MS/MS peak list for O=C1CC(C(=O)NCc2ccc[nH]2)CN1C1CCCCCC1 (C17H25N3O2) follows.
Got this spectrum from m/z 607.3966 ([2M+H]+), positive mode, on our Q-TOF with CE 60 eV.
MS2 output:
80.0500:999 129.0667:543 225.1600:260 126.1273:149 112.0399:97 174.1260:39 100.0406:37
